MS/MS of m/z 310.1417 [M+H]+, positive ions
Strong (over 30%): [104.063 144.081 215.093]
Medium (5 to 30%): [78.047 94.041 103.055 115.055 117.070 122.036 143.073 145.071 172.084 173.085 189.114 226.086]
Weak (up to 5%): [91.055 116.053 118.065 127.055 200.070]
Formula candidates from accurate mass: C15H15N7O (+2.0 ppm), C10H15F4N7 (+6.2 ppm), C9H20ClN7O3 (+9.1 ppm); 34 CHNOPSFCl formulas within 10 ppm
Chemical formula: C15H15N7O
Precursor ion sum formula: C15H16N7O+
What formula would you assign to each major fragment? 215.093 C11H11N4O+; 189.114 C10H13N4+; 122.036 C5H4N3O+; 104.063 C8H8+; 103.055 C8H7+; 94.041 C4H4N3+; 91.055 C7H7+; 78.047 C6H6+
Please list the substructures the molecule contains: amide, benzene ring
Tentative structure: CC(NC(=O)c1nccnc1N)c1ccc(-n2ccnn2)cc1
Instrument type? Bruker timsTOF Pro 2
Collision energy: 40 eV
CCS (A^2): 184.3
